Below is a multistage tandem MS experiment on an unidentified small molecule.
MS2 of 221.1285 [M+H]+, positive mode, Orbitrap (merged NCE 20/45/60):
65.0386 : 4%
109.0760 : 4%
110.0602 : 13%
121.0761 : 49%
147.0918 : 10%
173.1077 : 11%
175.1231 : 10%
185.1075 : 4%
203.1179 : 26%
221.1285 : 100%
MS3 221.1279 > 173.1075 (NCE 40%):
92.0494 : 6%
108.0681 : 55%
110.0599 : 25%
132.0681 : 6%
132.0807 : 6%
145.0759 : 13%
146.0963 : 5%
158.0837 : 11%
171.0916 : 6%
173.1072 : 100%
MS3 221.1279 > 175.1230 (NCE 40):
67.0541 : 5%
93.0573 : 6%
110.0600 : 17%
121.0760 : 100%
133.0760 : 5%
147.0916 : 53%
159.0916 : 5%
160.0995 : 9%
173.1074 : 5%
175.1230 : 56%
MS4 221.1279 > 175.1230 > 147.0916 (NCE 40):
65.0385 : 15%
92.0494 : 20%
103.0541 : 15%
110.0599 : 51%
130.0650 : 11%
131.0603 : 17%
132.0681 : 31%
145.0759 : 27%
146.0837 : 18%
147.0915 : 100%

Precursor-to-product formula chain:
C12H17N2O2+ -(CH4O2)-> C11H13N2+
C12H17N2O2+ -(CH2O2)-> C11H15N2+ -(C2H4)-> C9H11N2+
1. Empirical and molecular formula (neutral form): C12H16N2O2
2. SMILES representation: Cc1ccc(N2CCC(C(=O)O)CC2)nc1
